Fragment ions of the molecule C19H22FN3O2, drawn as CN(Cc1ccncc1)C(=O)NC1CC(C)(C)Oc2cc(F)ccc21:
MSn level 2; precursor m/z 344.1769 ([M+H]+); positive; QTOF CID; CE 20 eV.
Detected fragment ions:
       mz        RA annotation
 121.0765       120   C7H9N2+
 165.0905       160
 166.0982       920
 179.0872       858 C11H12FO+
 344.1779       999 C19H23FN3O2+
Collision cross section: 188.7
